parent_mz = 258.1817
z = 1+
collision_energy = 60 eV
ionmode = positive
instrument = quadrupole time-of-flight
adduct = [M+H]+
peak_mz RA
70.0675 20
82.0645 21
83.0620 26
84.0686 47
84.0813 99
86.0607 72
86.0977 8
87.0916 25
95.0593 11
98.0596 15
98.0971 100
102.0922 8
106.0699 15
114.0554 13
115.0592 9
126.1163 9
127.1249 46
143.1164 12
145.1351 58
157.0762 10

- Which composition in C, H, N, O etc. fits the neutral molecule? C12H23N3O3
- Candidate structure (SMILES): CC(=O)N(C)CC(=O)N1CCN(CC(C)O)CC1
